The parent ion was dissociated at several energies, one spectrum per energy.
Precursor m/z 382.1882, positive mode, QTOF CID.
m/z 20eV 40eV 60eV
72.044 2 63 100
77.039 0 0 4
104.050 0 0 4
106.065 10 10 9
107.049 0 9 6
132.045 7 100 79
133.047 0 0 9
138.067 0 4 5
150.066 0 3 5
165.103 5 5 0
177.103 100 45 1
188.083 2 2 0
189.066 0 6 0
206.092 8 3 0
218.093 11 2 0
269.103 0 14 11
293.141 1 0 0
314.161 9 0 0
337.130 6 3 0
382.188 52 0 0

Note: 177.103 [C10H13N2O+] is the top peak at low CE, replaced by 72.044 [C3H6NO+] once the energy is high.
Q: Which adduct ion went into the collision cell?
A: [M+H]+
Q: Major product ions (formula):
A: 269.103 C14H13N4O2+, 218.093 C11H12N3O2+, 177.103 C10H13N2O+, 132.045 C8H6NO+, 106.065 C7H8N+, 72.044 C3H6NO+
Q: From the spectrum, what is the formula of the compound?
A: C20H23N5O3
Q: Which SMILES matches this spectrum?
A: CN(C)C(=O)Nc1ccc(CNC(=O)c2ccnc(NC(=O)C3CC3)c2)cc1
